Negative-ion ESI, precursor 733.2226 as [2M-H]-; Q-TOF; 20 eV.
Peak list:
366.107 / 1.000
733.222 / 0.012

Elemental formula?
C17H16F3N3O3
Which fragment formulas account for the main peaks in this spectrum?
366.107 C17H15F3N3O3-
